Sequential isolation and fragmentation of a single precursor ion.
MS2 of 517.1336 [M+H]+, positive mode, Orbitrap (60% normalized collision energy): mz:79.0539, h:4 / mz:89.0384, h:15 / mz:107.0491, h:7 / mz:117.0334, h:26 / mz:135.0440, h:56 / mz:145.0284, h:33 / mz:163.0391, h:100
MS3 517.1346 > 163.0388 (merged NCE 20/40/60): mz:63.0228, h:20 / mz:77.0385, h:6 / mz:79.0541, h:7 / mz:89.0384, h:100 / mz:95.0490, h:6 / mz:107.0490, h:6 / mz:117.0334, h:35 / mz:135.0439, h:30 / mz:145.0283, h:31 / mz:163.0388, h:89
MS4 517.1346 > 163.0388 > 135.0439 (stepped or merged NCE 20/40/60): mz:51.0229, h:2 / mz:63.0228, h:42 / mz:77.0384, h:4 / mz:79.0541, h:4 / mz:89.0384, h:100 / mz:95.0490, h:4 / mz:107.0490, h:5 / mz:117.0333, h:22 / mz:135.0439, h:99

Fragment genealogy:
C25H25O12+ -(C16H18O9)-> C9H7O3+ -(CO)-> C8H7O2+
- State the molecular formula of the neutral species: C25H24O12
- Class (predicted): Alcohols and polyols
- Deduced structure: O=C(C=Cc1ccc(O)c(O)c1)OC1CC(O)(C(=O)O)CC(O)C1OC(=O)C=Cc1ccc(O)c(O)c1
